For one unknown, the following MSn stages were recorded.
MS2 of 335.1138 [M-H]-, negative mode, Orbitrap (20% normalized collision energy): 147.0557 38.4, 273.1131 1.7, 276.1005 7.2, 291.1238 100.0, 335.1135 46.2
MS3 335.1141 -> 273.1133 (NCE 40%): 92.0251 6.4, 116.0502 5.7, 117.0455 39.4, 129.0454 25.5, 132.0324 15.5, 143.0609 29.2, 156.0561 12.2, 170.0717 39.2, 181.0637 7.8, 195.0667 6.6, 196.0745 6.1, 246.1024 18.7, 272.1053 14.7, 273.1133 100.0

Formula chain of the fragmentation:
C18H15N4O3- -(CH2O3)-> C17H13N4-
FORMULA	C18H16N4O3
SMILES	COc1ccc(Nc2nccc(Nc3cccc(C(=O)O)c3)n2)cc1
